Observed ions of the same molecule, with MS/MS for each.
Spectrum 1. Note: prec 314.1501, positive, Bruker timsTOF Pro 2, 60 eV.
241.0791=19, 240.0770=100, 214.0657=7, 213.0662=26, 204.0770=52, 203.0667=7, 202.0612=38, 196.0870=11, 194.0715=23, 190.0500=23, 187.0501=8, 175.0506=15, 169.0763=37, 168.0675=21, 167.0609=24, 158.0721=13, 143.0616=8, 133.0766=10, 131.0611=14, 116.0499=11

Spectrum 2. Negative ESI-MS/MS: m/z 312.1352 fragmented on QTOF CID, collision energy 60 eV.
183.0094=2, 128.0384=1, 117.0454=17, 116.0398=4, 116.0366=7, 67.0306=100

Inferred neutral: 313.1428 from 314.1501 as [M+H]+, 313.1425 from 312.1352 as [M-H]-
Q: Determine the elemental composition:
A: C17H19N3O3
Q: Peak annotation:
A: from the [M-H]- precursor, 67.0306 C3H3N2-
Q: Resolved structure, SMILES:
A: c1cn(-c2ccc(C(=O)OCC)cc2NC(=O)C2CCC2)cn1
